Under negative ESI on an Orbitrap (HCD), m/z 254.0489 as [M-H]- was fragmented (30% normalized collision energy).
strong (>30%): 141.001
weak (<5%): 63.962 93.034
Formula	C11H13NO4S
Fragments	141.001 C6H5O2S-; 63.962 O2S-
Class	Carboxylic acids and derivatives
Smiles	O=C(O)C1CCCN1S(=O)(=O)c1ccccc1
